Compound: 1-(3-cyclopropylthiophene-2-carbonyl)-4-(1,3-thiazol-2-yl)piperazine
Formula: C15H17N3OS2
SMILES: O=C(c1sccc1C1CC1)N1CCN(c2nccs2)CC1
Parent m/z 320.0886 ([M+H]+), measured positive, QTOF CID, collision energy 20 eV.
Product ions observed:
**30-100%** 123.027 [C7H7S+], 151.022 [C8H7OS+], 320.089 [C15H18N3OS2+]
**5-30%** 153.038 [C8H9OS+]
CCS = 172.0
